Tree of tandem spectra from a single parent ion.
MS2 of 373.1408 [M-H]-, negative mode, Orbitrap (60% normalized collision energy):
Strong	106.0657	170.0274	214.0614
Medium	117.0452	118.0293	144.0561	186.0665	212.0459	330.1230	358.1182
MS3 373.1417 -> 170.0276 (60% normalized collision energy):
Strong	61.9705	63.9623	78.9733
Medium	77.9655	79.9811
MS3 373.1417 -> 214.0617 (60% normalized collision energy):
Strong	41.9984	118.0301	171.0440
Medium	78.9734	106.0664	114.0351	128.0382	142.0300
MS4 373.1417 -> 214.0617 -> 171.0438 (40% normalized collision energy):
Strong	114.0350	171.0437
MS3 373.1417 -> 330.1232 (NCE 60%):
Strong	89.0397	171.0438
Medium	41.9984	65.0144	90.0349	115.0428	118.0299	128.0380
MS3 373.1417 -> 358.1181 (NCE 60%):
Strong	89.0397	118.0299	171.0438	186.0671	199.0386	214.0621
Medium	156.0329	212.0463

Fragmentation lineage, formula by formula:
C20H17N6O2- -(C9H9N3)-> C11H8N3O2- -(C2H3O)-> C9H5N3O-
C20H17N6O2- -(CH3)-> C19H14N6O2-
{"formula": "C20H18N6O2", "smiles": "COc1cccc(-c2cc(NC(=O)c3cccc(-n4cccn4)n3)n(C)n2)c1"}
